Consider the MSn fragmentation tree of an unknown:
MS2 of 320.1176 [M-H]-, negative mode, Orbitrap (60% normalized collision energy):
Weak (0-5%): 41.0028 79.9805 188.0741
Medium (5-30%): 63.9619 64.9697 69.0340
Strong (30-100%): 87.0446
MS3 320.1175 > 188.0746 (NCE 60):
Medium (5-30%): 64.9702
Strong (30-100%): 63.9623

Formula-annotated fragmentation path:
C13H22NO6S- -(C5H8O4)-> C8H14NO2S-
Formula	C13H23NO6S
Smiles	CC(C)(C(=O)O)C1(O)CCN(S(=O)(=O)C2CCOC2)CC1
